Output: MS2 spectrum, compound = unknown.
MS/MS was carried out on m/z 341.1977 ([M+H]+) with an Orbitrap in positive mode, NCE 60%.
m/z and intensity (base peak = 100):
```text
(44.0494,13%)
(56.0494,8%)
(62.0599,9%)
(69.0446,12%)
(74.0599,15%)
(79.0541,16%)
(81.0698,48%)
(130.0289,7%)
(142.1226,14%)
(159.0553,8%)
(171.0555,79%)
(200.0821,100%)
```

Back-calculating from [M+H]+, 341.1977 - 1.0073 yields a neutral mass of 340.1904 Da.
Candidates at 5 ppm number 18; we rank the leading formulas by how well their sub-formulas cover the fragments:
C19H24N4O2 +1.5 ppm, 100%
C10H26FN8O2P +1.1 ppm, 95%
C9H22F2N10O2 +2.6 ppm, 95%
Formula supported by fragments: C19H24N4O2, +1.5 ppm, RDBE 10.
Peak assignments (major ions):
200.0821 C11H10N3O+, loss of C8H15NO
171.0555 C10H7N2O+, loss of C9H18N2O
142.1226 C8H16NO+, loss of C11H9N3O
81.0698 C6H9+, loss of C13H16N4O2
79.0541 C6H7+, loss of C13H18N4O2
74.0599 C3H8NO+, loss of C16H17N3O
44.0494 C2H6N+, loss of C17H19N3O2
Give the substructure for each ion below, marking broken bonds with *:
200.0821 *C(=O)Nc1cn(C)nc1-c1ccccc1
142.1226 *N1CCOC2(CCCC2)C1
81.0698 *CC1(*)CCCC1
79.0541 *c1ccccc1
Best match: C(=O)(Nc1cn(C)nc1-c1ccccc1)N1CCOC2(CCCC2)C1 [C19H24N4O2]
